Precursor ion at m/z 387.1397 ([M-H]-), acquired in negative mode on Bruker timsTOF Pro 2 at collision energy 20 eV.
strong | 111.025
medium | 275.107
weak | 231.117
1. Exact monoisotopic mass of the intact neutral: 388.1468
2. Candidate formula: C17H25FN2O5S
3. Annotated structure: CCS(=O)(=O)N1CCC(N(CCOc2ccccc2F)CC(=O)O)CC1
4. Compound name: 2-{[1-(ethanesulfonyl)piperidin-4-yl][2-(2-fluorophenoxy)ethyl]amino}acetic acid
